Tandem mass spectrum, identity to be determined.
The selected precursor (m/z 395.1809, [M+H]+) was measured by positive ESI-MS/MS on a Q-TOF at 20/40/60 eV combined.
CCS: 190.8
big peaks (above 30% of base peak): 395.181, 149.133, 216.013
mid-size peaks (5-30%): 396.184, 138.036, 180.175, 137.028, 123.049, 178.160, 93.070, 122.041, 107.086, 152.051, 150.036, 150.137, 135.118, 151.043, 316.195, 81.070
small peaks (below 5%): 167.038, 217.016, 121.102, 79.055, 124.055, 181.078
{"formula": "C20H27FN2O3S", "smiles": "CN(CC12CC3CC(CC(C3)C1)C2)C(=O)c1cc(F)ccc1NS(C)(=O)=O"}
